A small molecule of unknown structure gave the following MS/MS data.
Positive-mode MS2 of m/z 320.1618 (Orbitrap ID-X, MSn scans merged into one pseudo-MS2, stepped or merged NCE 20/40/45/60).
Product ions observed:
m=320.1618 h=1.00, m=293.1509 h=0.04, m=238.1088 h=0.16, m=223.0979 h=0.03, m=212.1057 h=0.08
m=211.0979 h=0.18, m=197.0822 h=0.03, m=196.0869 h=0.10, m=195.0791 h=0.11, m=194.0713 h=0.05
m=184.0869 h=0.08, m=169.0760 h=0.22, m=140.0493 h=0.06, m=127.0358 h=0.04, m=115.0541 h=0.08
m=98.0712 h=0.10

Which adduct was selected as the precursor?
[M+H]+
Formula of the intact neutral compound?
C17H17N7
Deduced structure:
Cc1cc(N)n(-c2ncnc3c2cnn3-c2cccc(C)c2C)n1
